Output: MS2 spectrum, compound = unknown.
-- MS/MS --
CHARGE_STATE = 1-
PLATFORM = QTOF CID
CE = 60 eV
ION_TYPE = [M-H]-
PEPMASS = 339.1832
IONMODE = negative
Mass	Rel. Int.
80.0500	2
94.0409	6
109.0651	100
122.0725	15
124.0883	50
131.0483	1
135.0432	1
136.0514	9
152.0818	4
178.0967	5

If [M-H]- is correct, the neutral compound is 339.1832 + 1.0073 = 340.1905 Da.
formula_candidates=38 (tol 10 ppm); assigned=C19H24N4O2; error=+1.6 ppm; rdbe=10
Working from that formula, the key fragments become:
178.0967 C9H12N3O-, loss of C10H11NO
152.0818 C7H10N3O-, loss of C12H13NO
136.0514 C6H6N3O-, loss of C13H17NO
124.0883 C6H10N3-, loss of C13H13NO2
122.0725 C6H8N3-, loss of C13H15NO2
94.0409 C4H4N3-, loss of C15H19NO2
Substructures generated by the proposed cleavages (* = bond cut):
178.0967 *CC(*)C(=O)Nc1cc(CC)nn1C
152.0818 *C(=O)Nc1cc(CC)nn1C
124.0883 *Nc1cc(CC)nn1C
122.0725 *Nc1cc(CC)nn1C
Hence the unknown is C(c1ccc(C)cc1)N1C(=O)CCC1C(=O)Nc1cc(CC)nn1C, corresponding to C19H24N4O2.
